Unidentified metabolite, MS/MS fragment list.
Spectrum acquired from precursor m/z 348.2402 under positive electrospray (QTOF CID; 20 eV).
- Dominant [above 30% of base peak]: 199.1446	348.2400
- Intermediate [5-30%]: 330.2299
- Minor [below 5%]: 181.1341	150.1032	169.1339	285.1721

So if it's [M+H]+, the molecule itself is 348.2402 - 1.0073 = 347.2329 Da.
13 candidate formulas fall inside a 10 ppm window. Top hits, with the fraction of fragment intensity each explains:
C15H30FN5O3 -1.0 ppm, 99%
C18H29N5O2 +2.3 ppm, 99%
C16H34N3O3P -2.5 ppm, 98%
Rather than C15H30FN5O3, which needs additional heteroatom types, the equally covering C18H29N5O2 is selected (+2.3 ppm, RDBE 7).
How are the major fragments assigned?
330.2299 C18H28N5O+, loss of water (H2O)
199.1446 C10H19N2O2+, loss of C8H11N3
181.1341 C10H17N2O+, loss of C8H13N3O
Substructure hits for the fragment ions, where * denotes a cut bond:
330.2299 *C1(CC(=O)N(C)C)CCCN(Cc2nnc(C3CC3)n2C2CC2)C1
199.1446 *CN1CCCC(O)(CC(=O)N(C)C)C1
181.1341 *CN1CCCC(*)(CC(=O)N(C)C)C1
The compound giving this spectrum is 2-{1-[(4,5-dicyclopropyl-4H-1,2,4-triazol-3-yl)methyl]-3-hydroxypiperidin-3-yl}-N,N-dimethylacetamide, C18H29N5O2, SMILES CN(C)C(=O)CC1(O)CCCN(Cc2nnc(C3CC3)n2C2CC2)C1.
